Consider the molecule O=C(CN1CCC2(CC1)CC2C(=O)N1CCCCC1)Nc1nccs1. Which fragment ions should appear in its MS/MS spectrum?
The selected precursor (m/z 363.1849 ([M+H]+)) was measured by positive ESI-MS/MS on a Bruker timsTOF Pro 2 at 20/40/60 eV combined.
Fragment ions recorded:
DOMINANT (over 30%): 235.181 [C14H23N2O+] 363.186 [C18H27N4O2S+]
INTERMEDIATE (5 to 30%): 98.097 [C6H12N+] 112.076 [C6H10NO+] 150.092 [C9H12NO+] 152.108 [C9H14NO+] 206.155 [C13H20NO+]
MINOR (up to 5%): 84.081 [C5H10N+] 113.017 [C4H5N2S+] 121.065 [C8H9O+] 122.097 [C8H12N+] 192.139 [C12H18NO+]
